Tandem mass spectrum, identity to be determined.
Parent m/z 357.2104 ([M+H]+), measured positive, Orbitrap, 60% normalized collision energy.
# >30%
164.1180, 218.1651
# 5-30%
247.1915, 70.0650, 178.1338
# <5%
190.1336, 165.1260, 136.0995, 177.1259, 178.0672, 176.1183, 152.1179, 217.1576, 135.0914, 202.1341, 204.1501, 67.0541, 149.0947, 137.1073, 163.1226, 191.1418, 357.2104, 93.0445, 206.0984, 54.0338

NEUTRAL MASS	356.2024
PRECURSOR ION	C17H27F2N4O2+
FRAGMENTS	247.1915 C14H23N4+; 218.1651 C13H20N3+; 178.1338 C10H16N3+; 164.1180 C9H14N3+; 70.0650 C4H8N+
FORMULA	C17H26F2N4O2
RDBE	6
GROUPS	amide, aniline nitrogen, piperidine, pyrimidine
SMILES	Cc1cc(N2CCC(N(C)C(=O)COC(F)F)CC2)nc(C(C)C)n1
